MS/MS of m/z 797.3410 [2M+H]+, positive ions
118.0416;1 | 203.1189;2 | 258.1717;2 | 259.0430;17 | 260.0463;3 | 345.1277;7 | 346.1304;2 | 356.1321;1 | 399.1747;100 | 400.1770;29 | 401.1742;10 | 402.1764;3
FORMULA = C22H26N2O3S
FRAGMENTS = 259.0430 C14H11O3S+
SMILES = O=C(c1ccc(CS(=O)(=O)c2ccccc2)cc1)N1CCN(CC2CC2)CC1
NAME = 1-{4-[(benzenesulfonyl)methyl]benzoyl}-4-(cyclopropylmethyl)piperazine
INSTRUMENT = Bruker timsTOF Pro 2
COLLISION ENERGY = 20/40/60 eV combined
CCS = 289.1
